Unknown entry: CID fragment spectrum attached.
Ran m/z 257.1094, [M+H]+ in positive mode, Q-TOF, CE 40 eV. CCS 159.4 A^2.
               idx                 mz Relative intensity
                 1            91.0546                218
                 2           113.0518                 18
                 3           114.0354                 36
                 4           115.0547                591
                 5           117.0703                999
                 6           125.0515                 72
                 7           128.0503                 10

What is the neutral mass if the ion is [M+H]+? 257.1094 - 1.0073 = 256.1021 Da.
Even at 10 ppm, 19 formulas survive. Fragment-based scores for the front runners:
C12H14F2N2O2 -0.8 ppm, 100%
C15H13FN2O +3.6 ppm, 100%
C12H17FN2OS -9.5 ppm, 100%
C8H10F2N8 +9.7 ppm, 100%
No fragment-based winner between C15H13FN2O and C8H10F2N8; C15H13FN2O is assigned (+3.6 ppm, RDBE 10).
The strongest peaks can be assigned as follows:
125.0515 C6H6FN2+, loss of C9H8O
117.0703 C9H9+, loss of C6H5FN2O
115.0547 C9H7+, loss of C6H7FN2O
91.0546 C7H7+, loss of C8H7FN2O
Cleaved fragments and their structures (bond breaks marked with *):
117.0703 *C1(c2ccccc2)CC1
115.0547 *C1(c2ccccc2)CC1
The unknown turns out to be N-(3-fluoropyridin-4-yl)-1-phenylcyclopropane-1-carboxamide; its formula is C15H13FN2O and its SMILES is O=C(Nc1ccncc1F)C1(c2ccccc2)CC1.
